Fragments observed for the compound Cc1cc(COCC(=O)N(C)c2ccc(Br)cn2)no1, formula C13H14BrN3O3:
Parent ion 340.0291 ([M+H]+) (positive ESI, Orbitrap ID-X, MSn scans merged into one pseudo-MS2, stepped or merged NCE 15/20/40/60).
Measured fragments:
43.0178 77 C2H3O+
76.0181 50 C5H2N+
79.0416 49 C5H5N+
93.0572 55
114.0548 195 C5H8NO2+
119.0602 137 C7H7N2+
120.0680 36 C7H8N2+
126.0548 230 C6H8NO2+
148.0630 48 C8H8N2O+
154.0498 184 C7H8NO3+
155.9442 86 C5H3BrN+
157.9598 50 C5H5BrN+
171.9755 41
173.9549 161
198.9864 426 C7H8BrN2+
226.9815 999 C8H8BrN2O+
